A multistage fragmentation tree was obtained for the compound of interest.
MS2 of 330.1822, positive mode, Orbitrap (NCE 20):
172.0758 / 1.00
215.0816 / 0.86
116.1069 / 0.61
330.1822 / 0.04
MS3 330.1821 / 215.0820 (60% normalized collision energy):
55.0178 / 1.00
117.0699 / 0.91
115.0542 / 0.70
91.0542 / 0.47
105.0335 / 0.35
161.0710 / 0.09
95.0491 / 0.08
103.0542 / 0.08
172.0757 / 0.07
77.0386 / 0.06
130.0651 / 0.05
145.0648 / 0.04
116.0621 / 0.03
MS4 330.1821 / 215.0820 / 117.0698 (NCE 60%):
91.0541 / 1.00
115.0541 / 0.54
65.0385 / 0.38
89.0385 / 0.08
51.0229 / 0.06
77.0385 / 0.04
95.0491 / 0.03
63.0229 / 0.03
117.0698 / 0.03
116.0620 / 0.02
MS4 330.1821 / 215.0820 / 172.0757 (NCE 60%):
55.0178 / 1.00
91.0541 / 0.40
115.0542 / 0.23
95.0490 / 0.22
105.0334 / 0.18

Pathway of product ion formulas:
C18H24N3O3+, minus C6H13NO gives C12H11N2O2+, minus CHNO gives C11H10NO+
PRECURSOR_TYPE:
[M+H]+
Empirical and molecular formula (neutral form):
C18H23N3O3
Top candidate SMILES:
CC1CN(C(=O)NC(C)c2ncc(-c3ccccc3)o2)CC(C)O1
